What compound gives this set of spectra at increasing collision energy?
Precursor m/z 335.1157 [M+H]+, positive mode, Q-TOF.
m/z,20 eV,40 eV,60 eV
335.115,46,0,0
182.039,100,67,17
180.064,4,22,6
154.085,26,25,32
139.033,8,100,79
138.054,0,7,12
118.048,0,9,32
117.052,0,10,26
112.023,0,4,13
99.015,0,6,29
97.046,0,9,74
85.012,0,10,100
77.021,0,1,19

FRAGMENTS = 182.039 C7H8N3OS+, 180.064 C7H9F3NO+, 154.085 C6H11F3N+, 138.054 C5H7F3N+, 118.048 C5H6F2N+, 117.052 C6H7F2+, 77.021 C3H3F2+
FORMULA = C13H17F3N4OS
SMILES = O=C(NCc1nnc(C2CC2)s1)N1CCC(C(F)(F)F)CC1
